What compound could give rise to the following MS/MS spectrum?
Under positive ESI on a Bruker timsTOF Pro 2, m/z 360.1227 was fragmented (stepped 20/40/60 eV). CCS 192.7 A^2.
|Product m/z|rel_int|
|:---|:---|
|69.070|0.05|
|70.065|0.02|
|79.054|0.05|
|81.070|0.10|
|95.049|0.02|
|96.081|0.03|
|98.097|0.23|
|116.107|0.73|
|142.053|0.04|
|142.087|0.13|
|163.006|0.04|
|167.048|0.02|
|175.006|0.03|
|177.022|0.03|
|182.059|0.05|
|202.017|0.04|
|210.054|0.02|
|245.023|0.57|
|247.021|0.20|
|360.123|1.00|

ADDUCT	[M+H]+
NEUTRAL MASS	359.1149
PRECURSOR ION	C17H19ClN5O2+
FRAGMENTS	245.023 C11H6ClN4O+, 142.087 C7H12NO2+, 142.053 C9H6N2+, 116.107 C6H14NO+, 98.097 C6H12N+, 81.070 C6H9+, 79.054 C6H7+, 69.070 C5H9+
FORMULA	C17H18ClN5O2
RDBE	11
GROUPS	alcohol, nitrile, urea, benzene ring, pyrrolidine, pyrazole, aryl chloride
SMILES	CC1CN(C(=O)Nc2ccn(-c3ccc(C#N)cc3Cl)n2)CC1CO
NAME	rac-(3R,4R)-N-[1-(2-chloro-4-cyanophenyl)-1H-pyrazol-3-yl]-3-(hydroxymethyl)-4-methylpyrrolidine-1-carboxamide
